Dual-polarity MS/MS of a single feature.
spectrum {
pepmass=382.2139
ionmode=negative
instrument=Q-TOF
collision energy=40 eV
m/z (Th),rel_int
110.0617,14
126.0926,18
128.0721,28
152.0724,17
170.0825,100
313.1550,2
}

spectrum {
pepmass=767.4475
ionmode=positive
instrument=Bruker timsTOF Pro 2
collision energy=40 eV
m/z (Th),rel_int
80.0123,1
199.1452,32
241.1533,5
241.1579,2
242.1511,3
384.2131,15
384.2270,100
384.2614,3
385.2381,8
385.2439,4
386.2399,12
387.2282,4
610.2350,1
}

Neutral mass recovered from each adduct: 383.2212 from 382.2139 as [M-H]-, 383.2201 from 767.4475 as [2M+H]+.
Molecular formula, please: C22H29N3O3. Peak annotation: from the [M-H]- precursor, 152.0724 C8H10NO2-; 128.0721 C6H10NO2-; 126.0926 C7H12NO-; 110.0617 C6H8NO-. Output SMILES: Cc1ccc2[nH]cc(CCC(=O)N3CC(C)C(C(=O)N4CCOCC4)C3)c2c1.
